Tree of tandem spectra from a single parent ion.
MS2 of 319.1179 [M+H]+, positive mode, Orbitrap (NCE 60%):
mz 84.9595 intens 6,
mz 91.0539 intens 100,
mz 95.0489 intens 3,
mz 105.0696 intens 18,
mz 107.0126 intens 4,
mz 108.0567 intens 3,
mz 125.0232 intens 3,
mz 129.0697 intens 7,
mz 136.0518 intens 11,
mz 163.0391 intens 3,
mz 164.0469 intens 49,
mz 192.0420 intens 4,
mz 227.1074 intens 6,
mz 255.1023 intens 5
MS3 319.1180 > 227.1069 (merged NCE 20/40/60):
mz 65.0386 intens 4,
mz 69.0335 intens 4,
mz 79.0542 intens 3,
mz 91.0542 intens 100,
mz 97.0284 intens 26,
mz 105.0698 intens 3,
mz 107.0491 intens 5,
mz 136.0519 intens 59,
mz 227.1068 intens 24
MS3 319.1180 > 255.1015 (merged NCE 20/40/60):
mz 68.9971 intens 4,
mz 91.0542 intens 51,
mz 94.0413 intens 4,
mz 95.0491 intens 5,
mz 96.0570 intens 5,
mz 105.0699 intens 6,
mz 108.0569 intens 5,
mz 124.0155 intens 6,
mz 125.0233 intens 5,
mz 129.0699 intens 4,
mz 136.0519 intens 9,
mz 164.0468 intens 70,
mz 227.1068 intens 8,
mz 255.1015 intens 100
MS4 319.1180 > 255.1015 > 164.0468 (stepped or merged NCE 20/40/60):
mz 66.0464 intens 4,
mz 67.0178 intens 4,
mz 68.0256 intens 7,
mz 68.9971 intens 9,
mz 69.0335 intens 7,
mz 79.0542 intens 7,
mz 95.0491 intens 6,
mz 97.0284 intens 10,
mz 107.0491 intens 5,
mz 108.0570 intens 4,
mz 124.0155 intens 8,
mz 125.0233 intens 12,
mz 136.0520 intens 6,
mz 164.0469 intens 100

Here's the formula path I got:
C17H19O6+ -(C2H4O4)-> C15H15O2+
C17H19O6+ -(CH4O3)-> C16H15O3+ -(C7H7)-> C9H8O3+
{"formula": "C17H18O6", "name": "Agarotetrol", "smiles": "O=c1cc(CCc2ccccc2)oc2c1C(O)C(O)C(O)C2O", "reported_from": "Aquilaria sinensis, Aquilaria malaccensis"}
